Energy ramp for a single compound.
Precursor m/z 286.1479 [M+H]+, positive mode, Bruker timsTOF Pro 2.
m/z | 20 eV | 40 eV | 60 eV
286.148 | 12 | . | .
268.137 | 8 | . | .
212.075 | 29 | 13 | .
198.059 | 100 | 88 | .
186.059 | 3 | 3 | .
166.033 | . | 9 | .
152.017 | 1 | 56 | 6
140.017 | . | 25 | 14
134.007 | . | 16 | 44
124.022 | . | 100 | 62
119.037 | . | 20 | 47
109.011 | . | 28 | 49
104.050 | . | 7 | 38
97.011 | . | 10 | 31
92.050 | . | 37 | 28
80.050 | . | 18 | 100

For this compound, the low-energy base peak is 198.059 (C9H12NO2S+) and the high-energy base peak is 80.050 (C5H6N+).
1. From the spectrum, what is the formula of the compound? C14H23NO3S
2. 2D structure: CCS(=O)(=O)c1ccccc1NCC(O)C(C)(C)C
3. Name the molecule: 1-{[2-(ethanesulfonyl)phenyl]amino}-3,3-dimethylbutan-2-ol
